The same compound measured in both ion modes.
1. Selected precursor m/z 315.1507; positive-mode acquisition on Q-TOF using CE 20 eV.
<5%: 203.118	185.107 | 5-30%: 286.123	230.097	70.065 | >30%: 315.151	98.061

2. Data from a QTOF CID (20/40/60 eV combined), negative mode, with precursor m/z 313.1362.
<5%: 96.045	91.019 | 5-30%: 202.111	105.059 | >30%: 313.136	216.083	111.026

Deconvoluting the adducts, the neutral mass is 314.1434 from 315.1507 as [M+H]+, 314.1435 from 313.1362 as [M-H]-.
Provide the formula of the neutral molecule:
C18H19FN2O2
For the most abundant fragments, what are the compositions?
from the [M-H]- precursor, 216.083 C13H11FNO-, 202.111 C12H14N2O-, 111.026 C6H4FO-, 96.045 C5H6NO-, 91.019 C6H3O-
What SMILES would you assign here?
O=C(Nc1cccc(COc2cccc(F)c2)c1)C1CCNC1
